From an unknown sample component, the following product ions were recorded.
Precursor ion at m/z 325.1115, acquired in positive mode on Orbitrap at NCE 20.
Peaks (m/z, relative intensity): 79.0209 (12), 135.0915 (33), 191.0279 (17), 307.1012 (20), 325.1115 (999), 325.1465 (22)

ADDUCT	[M+H]+
FRAGMENTS	135.0915 C8H11N2+
FORMULA	C17H16N4OS
GROUPS	amide, benzene ring, thiazole, pyrimidine
SMILES	Cc1cc(C(=O)Nc2ccc3sc(C)nc3c2)nc(C2CC2)n1
